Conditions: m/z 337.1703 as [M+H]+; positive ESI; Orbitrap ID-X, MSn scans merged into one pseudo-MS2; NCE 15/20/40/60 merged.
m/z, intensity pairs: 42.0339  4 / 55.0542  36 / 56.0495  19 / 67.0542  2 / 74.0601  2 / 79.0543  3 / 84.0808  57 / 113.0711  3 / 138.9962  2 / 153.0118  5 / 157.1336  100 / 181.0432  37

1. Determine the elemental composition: C16H24N4O2S
2. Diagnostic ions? 84.0808 = tetrahydropyridinium (piperidine type)
3. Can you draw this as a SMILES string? CC(=O)N(C)C1CCN(C(=O)Nc2nc3c(s2)CCCC3)CC1
